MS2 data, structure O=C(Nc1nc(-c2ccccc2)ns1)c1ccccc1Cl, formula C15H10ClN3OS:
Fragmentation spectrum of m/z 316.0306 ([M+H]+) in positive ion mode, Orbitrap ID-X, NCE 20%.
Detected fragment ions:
79.0211 ... 2
138.9945 ... 41 "C7H4ClO+"
212.9885 ... 10
316.0306 ... 100 "C15H11ClN3OS+"
